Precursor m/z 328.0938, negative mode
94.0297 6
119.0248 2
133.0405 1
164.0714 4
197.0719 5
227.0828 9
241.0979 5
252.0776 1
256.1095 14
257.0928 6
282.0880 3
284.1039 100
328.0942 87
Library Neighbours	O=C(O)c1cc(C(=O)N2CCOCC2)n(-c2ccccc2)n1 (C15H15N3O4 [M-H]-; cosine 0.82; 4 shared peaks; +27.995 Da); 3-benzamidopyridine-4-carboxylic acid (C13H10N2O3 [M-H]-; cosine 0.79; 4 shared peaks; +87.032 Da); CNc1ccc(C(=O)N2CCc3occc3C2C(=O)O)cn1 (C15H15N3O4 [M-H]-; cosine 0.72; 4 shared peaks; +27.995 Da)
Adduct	[M-H]-
Neutral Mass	329.1012
Candidate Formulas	C16H15N3O5 (-0.3 ppm), C12H11F4N7 (-0.4 ppm), C15H21FNO2PS (-1.2 ppm), C19H14F3NO (-5.1 ppm), C20H15N3S (+7.3 ppm); 63 CHNOPSFCl formulas within 10 ppm
Formula	C16H15N3O5
Fragments	284.1039 C15H14N3O3-; 282.0880 C15H12N3O3-; 257.0928 C14H13N2O3-; 256.1095 C14H14N3O2-; 227.0828 C13H11N2O2-; 197.0719 C12H9N2O-; 164.0714 C9H10NO2-; 94.0297 C5H4NO-
Smiles	COc1ccnc(C(=O)Nc2ccc(C(=O)NCC(=O)O)cc2)c1
Name	2-{[4-(4-methoxypyridine-2-amido)phenyl]formamido}acetic acid
Instrument	Bruker timsTOF Pro 2
Collision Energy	20 eV
Ccs	195.7
